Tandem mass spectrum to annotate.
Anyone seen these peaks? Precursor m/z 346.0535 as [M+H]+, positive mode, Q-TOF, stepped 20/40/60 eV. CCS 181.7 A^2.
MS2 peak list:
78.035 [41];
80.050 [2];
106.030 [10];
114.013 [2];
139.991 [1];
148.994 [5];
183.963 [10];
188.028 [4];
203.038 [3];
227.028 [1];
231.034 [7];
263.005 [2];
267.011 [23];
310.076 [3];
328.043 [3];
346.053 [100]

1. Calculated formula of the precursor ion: C15H13ClN5OS+
2. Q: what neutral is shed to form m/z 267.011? C5H5N
3. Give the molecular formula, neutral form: C15H12ClN5OS
4. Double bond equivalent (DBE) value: 12
5. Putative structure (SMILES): Cn1cnnc1Sc1ccc(NC(=O)c2ccccn2)cc1Cl
